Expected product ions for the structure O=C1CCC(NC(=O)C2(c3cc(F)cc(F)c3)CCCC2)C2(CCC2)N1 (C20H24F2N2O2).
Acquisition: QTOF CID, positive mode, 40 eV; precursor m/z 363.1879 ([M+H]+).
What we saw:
ms2 = {127.0355: (1.00, "C7H5F2+"), 181.0829: (0.71, "C11H11F2+"), 138.0916: (0.33, "C8H12NO+"), 155.1183: (0.05, "C8H15N2O+"), 67.0540: (0.04, "C5H7+"), 82.0651: (0.04, "C5H8N+"), 94.0650: (0.04, "C6H8N+"), 95.0854: (0.03, "C7H11+")}
Ion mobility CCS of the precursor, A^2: 184.7
